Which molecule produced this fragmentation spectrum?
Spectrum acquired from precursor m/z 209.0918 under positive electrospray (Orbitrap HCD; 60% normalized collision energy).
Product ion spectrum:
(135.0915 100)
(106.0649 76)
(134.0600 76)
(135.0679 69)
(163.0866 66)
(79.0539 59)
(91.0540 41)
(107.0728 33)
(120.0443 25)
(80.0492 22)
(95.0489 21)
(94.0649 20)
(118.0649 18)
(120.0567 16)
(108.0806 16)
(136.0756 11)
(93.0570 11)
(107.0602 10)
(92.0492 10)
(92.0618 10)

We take [M+H]+, so the intact neutral weighs 209.0918 - 1.0073 = 208.0845 Da.
Got 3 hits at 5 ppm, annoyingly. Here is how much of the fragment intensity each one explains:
C8H14F2N2S -0.3 ppm, 24%
C10H12N2O3 -1.3 ppm, 100%
C5H13ClN6O +2.8 ppm, 20%
m/z 134.0600 fits C10H12N2O3 (as C8H8NO+) and rules out C8H14F2N2S.
C10H12N2O3 accounts for the largest share of fragment intensity and is selected (-1.3 ppm, RDBE 6).
Interpretation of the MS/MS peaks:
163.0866 C9H11N2O+, loss of formic acid (or H2O + CO) (CH2O2)
135.0915 C8H11N2+, loss of C2H2O3
135.0679 C8H9NO+, loss of C2H4NO2
134.0600 C8H8NO+, loss of C2H5NO2
120.0443 C7H6NO+, loss of C3H7NO2
Observed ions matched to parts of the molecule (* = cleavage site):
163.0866 *Cn1ncc2c(c1=O)CCCC2
Assigned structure O=C(O)Cn1ncc2c(c1=O)CCCC2; molecular formula C10H12N2O3.
